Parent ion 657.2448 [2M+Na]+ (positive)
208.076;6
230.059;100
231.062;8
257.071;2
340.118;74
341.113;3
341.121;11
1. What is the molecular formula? C15H16FN5O2
2. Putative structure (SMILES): O=C(O)C1Cc2cc(F)ccc2N(Cc2nnnn2C2CC2)C1
3. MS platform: Bruker timsTOF Pro 2
4. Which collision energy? 60 eV
5. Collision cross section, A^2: 232.8
